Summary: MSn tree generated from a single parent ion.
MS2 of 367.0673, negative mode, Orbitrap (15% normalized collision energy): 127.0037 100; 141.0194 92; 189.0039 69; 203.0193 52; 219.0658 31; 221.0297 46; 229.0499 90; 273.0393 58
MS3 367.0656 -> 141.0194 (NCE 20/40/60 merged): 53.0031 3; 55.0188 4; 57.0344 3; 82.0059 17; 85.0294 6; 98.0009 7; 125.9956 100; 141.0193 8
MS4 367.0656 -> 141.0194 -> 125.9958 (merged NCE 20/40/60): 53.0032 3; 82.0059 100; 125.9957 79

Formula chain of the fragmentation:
C16H15O10- -(C10H10O6)-> C6H5O4- -(CH3)-> C5H2O4-
{"adduct": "[M-H]-", "formula": "C16H16O10", "smiles": "COC(=O)C(O)(CC(=O)O)C(OC(=O)C=Cc1ccc(O)cc1)C(=O)O"}
